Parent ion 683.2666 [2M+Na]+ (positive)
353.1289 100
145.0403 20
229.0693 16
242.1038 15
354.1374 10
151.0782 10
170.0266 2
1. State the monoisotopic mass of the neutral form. 330.1380
2. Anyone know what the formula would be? C18H19FN2O3
3. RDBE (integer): 10
4. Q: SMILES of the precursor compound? NC(=O)CCCNC(=O)c1cccc(COc2cccc(F)c2)c1
5. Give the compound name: 4-({3-[(3-fluorophenoxy)methyl]phenyl}formamido)butanamide
6. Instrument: Bruker timsTOF Pro 2
7. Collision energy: 60 eV
8. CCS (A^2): 245.8
